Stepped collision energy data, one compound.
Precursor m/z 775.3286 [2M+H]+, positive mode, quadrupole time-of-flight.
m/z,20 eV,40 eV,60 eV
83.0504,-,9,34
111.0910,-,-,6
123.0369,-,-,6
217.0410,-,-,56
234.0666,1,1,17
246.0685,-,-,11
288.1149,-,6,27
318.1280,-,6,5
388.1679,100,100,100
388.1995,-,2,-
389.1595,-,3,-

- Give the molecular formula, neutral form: C20H22FN3O4
- Give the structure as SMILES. CCC1CN(C(=O)c2ccc(=O)n(-c3ccc(F)cc3)n2)CC2(CCOC2)O1
